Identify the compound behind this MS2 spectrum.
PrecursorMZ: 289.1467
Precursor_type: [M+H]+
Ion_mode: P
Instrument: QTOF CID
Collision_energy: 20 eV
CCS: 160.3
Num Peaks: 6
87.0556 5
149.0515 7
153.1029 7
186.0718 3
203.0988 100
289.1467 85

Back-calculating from [M+H]+, 289.1467 - 1.0073 yields a neutral mass of 288.1394 Da.
Taking C15H17FN4O from the 22 candidates at 10 ppm (+2.7 ppm error, RDBE 9).
Assigned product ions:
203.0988 C12H12FN2+, loss of C3H6N2O
153.1029 C8H13N2O+, loss of C7H5FN2
149.0515 C8H6FN2+, loss of C7H12N2O
87.0556 C3H7N2O+, loss of C12H11FN2
Cleaved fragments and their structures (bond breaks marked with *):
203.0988 *C1CCN(c2cccc(F)c2C#N)CC1
153.1029 *CCC(CC*)N1CCNC1=O
87.0556 *N1CCNC1=O
The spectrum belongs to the C15H17FN4O compound N#Cc1c(F)cccc1N1CCC(N2CCNC2=O)CC1.
